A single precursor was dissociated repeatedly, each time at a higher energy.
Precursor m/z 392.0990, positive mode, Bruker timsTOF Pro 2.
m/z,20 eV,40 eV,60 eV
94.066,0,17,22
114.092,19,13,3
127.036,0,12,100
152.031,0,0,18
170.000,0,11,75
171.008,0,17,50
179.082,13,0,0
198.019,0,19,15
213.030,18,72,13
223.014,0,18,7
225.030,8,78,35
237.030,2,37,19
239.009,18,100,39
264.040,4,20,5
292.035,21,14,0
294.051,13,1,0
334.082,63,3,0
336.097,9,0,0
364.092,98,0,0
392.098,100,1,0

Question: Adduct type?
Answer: [M+H]+
Question: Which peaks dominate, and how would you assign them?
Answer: 239.009 C10H5F2N2OS+; 223.014 C10H5F2N2S+; 213.030 C9H7F2N2S+; 198.019 C9H6F2NS+
Question: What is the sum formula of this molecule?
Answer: C17H15F2N5O2S
Question: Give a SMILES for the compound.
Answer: CC1(Cn2cc(C(=O)Nc3nc(-c4ccc(F)c(F)c4)cs3)nn2)COC1
